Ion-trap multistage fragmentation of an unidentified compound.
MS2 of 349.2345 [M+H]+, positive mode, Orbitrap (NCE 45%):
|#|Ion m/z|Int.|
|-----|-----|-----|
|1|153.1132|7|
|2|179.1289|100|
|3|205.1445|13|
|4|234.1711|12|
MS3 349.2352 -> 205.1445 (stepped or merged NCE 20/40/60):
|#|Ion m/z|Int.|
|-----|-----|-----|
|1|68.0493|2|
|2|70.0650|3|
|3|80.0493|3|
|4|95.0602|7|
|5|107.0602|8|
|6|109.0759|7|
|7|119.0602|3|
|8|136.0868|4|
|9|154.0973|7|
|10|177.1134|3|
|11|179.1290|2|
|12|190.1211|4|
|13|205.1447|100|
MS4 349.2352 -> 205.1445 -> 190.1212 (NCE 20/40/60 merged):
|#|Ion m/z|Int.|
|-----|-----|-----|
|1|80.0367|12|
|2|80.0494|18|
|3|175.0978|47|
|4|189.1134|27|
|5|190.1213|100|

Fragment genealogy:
C17H29N6O2+ -(C6H12N2O2)-> C11H17N4+ -(CH3)-> C10H14N4+
From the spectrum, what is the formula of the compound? C17H28N6O2. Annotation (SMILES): O1CCN(C(=O)CN2CCN(c3nc(C)cc(N(C)C)n3)CC2)CC1. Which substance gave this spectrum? 2-{4-[4-(dimethylamino)-6-methylpyrimidin-2-yl]piperazin-1-yl}-1-(morpholin-4-yl)ethan-1-one.
